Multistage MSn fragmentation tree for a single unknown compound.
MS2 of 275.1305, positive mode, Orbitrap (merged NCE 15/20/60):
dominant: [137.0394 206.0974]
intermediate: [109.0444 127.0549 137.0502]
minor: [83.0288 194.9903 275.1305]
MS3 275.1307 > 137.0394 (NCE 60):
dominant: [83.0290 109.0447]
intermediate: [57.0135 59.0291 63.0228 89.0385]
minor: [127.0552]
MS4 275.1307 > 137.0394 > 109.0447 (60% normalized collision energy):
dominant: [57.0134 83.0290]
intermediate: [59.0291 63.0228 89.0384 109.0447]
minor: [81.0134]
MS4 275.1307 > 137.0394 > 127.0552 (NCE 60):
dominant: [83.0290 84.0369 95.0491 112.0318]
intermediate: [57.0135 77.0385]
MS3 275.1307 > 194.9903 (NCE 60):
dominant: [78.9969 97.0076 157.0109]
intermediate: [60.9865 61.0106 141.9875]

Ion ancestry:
C14H16FN4O+ -(C6H10N4)-> C8H6FO+ -(CO)-> C7H6F+
Precursor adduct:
[M+H]+
Molecular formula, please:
C14H15FN4O
Best-matching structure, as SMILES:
n1cnn(C2CC(NC(=O)c3ccc(F)c(C)c3)C2)c1
